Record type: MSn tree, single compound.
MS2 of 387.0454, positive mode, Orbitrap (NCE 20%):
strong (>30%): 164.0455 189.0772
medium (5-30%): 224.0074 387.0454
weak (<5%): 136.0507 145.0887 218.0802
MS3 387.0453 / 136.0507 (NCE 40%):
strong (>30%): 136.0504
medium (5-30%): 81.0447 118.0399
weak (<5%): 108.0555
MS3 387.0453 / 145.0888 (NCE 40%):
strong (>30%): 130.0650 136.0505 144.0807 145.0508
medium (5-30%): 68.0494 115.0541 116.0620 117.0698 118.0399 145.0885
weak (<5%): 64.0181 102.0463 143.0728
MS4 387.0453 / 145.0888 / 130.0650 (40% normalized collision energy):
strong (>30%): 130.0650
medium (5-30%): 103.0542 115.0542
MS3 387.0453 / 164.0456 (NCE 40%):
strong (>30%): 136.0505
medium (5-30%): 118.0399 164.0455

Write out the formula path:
C17H16BrN4O2+, minus C7H5BrN3O2 gives C10H11N+, minus CH3 gives C9H8N+
Question: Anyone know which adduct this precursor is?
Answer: [M+H]+
Question: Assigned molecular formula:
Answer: C17H15BrN4O2
Question: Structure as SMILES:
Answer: C1(c2ccc(Br)cc2)CN(C(=O)c2ccc3[nH]cnc3n2)CCO1
Question: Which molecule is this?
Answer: 2-(4-bromophenyl)-4-{3H-imidazo[4,5-b]pyridine-5-carbonyl}morpholine
